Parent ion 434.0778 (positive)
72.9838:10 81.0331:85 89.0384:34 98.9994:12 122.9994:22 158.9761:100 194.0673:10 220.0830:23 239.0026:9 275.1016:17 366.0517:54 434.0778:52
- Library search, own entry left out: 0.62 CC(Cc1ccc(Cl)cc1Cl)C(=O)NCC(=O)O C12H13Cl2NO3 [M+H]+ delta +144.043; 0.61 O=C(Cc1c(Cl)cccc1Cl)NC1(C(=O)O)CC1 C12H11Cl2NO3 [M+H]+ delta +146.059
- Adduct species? [M+H]+
- Molecular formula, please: C19H17Cl2N5O3
- Give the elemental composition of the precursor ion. C19H18Cl2N5O3+
- What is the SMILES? Cn1c(=O)c2c(nc(NCc3ccco3)n2Cc2ccc(Cl)cc2Cl)n(C)c1=O
- Which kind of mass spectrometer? Orbitrap ID-X, MSn scans merged into one pseudo-MS2
- Collision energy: NCE 20/30/40/60 merged
